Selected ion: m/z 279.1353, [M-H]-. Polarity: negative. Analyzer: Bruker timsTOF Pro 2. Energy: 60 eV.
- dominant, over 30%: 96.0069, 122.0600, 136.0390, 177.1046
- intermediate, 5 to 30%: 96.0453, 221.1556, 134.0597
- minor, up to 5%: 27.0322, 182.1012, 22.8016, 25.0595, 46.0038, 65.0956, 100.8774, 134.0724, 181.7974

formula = C14H20N2O4
name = (2R)-1-[3-(butan-2-yl)-1,2-oxazole-5-carbonyl]piperidine-2-carboxylic acid
smiles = CCC(C)c1cc(C(=O)N2CCCCC2C(=O)O)on1
